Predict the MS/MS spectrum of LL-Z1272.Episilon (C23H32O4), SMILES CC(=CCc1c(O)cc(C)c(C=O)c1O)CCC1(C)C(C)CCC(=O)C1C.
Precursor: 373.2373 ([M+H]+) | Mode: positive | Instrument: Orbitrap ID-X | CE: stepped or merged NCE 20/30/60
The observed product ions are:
121.101: 4 (C9H13+),
137.060: 12 (C8H9O2+),
163.039: 38 (C9H7O3+),
165.055: 100 (C9H9O3+),
177.164: 8 (C13H21+),
345.243: 8 (C22H33O3+),
355.227: 14 (C23H31O3+),
373.238: 11 (C23H33O4+)
